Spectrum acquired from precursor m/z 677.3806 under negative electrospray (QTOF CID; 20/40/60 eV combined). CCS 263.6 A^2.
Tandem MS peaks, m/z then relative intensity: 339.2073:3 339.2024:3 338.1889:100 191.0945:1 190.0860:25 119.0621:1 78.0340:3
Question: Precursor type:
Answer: [2M-H]-
Question: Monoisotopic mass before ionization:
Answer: 339.1947
Question: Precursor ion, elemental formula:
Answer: C40H49N6O4-
Question: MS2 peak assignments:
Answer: 338.1889 C20H24N3O2-, 190.0860 C11H12NO2-, 78.0340 C5H4N-
Question: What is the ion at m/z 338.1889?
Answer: C20H24N3O2-
Question: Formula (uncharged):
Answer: C20H25N3O2
Question: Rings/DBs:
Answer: 10
Question: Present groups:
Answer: phenol; urea; benzene ring; pyridine; pyrrolidine
Question: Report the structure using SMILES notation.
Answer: CC(CCc1ccc(O)cc1)NC(=O)N1CCCC1c1ccncc1
Question: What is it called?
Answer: N-[4-(4-hydroxyphenyl)butan-2-yl]-2-(pyridin-4-yl)pyrrolidine-1-carboxamide
